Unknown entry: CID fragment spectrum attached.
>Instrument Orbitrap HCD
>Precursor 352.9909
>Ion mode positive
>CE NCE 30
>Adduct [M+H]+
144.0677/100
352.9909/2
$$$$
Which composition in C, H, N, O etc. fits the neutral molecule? C15H10Cl2N2O2S
Molecular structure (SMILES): O=S(=O)(Nc1cccc2cccnc12)c1ccc(Cl)c(Cl)c1
